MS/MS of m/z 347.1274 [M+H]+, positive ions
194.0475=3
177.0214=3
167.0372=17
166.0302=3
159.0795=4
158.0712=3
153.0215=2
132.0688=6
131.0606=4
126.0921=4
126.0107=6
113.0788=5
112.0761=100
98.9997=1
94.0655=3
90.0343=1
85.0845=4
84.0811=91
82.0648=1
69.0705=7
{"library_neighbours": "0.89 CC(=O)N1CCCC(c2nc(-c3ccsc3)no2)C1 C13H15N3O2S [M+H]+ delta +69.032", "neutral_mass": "346.1197", "candidate_formulas": "C20H20F2OS (-0.5 ppm), C17H19ClN4O2 (+1.4 ppm), C9H24Cl2N8S (-5.9 ppm), C12H25ClFN2O4P (-6.7 ppm), C12H21F3N2O4S (+7.8 ppm); 88 CHNOPSFCl formulas within 10 ppm", "formula": "C17H19ClN4O2", "groups": "amide; benzene ring; piperidine; pyrazole; aryl chloride", "smiles": "CC(=O)N1CCCC(C(=O)Nc2cccc(Cl)c2-n2cccn2)C1", "instrument": "Bruker timsTOF Pro 2", "collision_energy": "60 eV", "ccs": "173.5"}
